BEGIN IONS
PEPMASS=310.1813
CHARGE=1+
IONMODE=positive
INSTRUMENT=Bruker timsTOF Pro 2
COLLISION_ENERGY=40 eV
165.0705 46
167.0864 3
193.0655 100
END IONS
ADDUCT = [M+H]+
CANDIDATE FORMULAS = C11H25FN5O2P (+3.3 ppm), C14H25F2NO4 (-3.7 ppm), C20H23NO2 (+3.7 ppm), C12H28ClN5S (-4.4 ppm), C13H20FN7O (+8.7 ppm); 19 CHNOPSFCl formulas within 10 ppm
FORMULA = C20H23NO2
GROUPS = amide; alcohol; benzene ring
SMILES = c1cc(C(=O)NCCCC(O)CC)cc2c1-c1ccccc1C2
